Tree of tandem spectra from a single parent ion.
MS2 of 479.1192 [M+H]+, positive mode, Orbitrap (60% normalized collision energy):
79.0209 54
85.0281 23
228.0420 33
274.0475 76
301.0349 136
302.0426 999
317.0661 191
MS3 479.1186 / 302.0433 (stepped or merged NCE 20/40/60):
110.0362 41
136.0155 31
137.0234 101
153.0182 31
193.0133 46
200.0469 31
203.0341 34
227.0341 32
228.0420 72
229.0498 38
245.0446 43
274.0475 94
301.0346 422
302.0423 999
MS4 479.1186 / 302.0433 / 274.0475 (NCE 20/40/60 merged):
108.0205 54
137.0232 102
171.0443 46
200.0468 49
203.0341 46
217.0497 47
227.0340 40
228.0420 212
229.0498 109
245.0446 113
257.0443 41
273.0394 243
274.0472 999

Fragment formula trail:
C22H23O12+, minus C7H13O5 gives C15H10O7+, minus CO gives C14H10O6+
{"formula": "C22H22O12", "smiles": "COc1c(-c2ccc(O)c(OC3OC(CO)C(O)C(O)C3O)c2)oc2cc(O)cc(O)c2c1=O"}
